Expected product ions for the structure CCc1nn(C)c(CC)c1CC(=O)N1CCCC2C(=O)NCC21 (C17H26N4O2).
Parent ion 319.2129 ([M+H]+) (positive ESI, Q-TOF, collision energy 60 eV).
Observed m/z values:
>30%: 123.0920 / 151.1235
5-30%: 70.0652 / 82.0653 / 96.0808 / 109.0764 / 121.0763 / 135.0920 / 136.0999 / 137.1073
<5%: 80.0495 / 95.0605 / 108.0682
